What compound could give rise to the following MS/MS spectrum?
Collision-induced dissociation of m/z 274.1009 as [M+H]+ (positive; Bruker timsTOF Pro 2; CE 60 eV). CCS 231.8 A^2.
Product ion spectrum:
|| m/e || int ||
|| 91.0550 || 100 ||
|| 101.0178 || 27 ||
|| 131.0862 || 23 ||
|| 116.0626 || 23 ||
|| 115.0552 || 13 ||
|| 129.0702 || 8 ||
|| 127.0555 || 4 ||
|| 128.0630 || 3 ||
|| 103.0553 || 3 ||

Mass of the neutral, [M+H]+ basis: 274.1009 - 1.0073 = 273.0936 Da
Against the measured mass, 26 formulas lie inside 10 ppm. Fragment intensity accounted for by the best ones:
C14H15N3OS +0.1 ppm, 100%
C11H13F2N3O3 +4.1 ppm, 100%
C9H10F3N7 -5.0 ppm, 100%
C7H12FN9S +5.8 ppm, 100%
Fragment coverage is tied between C14H15N3OS and C9H10F3N7; the assignment is C14H15N3OS (+0.1 ppm, RDBE 9).
What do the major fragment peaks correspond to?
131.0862 C10H11+, loss of C4H5N3OS
129.0702 C10H9+, loss of C4H7N3OS
128.0630 C10H8+, loss of C4H8N3OS
127.0555 C10H7+, loss of C4H9N3OS
116.0626 C9H8+, loss of C5H8N3OS
115.0552 C9H7+, loss of C5H9N3OS
101.0178 C3H5N2S+, loss of C11H11NO
91.0550 C7H7+, loss of C7H9N3OS; benzyl/tropylium
Substructure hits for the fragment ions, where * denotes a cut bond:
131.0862 *C1CCCc2ccccc21
129.0702 *C1CCCc2ccccc21
116.0626 *CCCc1ccccc1*
115.0552 *CCCc1ccccc1*
What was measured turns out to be O=C(Nc1nccs1)NC1CCCc2ccccc21, i.e. C14H15N3OS.
